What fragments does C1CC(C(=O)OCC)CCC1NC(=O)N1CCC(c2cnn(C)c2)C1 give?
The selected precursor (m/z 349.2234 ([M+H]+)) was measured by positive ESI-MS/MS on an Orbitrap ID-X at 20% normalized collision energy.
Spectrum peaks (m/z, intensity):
mz_array: [152.1180,178.0974,349.2233,135.0917,275.1875,195.1237,303.1820,123.0915,155.1068,236.0820,81.0700,206.1043]
intensity_array: [100,63,54,13,13,13,10,10,7,5,4,4]
ann: ["C8H14N3+","C9H12N3O+","C18H29N4O3+","C8H11N2+","C15H23N4O+","C9H15N4O+","C16H23N4O2+","C7H11N2+","C9H15O2+",null,"C6H9+","C11H14N2O2+"]
